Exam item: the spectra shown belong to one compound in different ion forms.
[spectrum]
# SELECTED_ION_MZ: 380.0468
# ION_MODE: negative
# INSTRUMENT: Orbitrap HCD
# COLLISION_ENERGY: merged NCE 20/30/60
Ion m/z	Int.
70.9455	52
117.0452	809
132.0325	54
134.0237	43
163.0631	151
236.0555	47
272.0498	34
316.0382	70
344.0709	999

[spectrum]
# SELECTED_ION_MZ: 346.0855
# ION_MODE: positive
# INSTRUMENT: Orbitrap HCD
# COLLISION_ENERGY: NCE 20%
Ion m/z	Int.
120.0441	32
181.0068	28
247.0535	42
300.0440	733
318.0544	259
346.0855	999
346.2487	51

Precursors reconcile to 345.0774 from 380.0468 as [M+Cl]-; 345.0782 from 346.0855 as [M+H]+.
{"formula": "C16H15N3O4S", "fragments": "from the [M+H]+ precursor, 318.0544 C14H12N3O4S+, 300.0440 C14H10N3O3S+, 120.0441 C7H6NO+", "smiles": "CCOC(=O)c1ccc(NS(=O)(=O)c2c[nH]c3ncccc23)cc1"}
